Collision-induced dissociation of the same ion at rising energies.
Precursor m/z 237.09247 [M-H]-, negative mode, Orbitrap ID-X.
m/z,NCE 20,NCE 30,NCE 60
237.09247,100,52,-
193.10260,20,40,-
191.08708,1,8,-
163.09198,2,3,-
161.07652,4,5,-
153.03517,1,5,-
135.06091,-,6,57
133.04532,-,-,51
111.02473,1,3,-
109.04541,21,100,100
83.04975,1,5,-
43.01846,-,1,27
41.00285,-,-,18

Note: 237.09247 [C13H14FO3-] is the top peak at low CE, replaced by 109.04541 [C7H6F-] once the energy is high.
Label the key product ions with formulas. 193.10260 C12H14FO-, 135.06091 C9H8F-, 133.04532 C9H6F-, 109.04541 C7H6F-, 43.01846 C2H3O-, 41.00285 C2HO-. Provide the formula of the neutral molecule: C13H15FO3. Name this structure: 2-[(4-fluorophenyl)methyl]oxane-2-carboxylic acid. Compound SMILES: O=C(O)C1(Cc2ccc(F)cc2)CCCCO1.
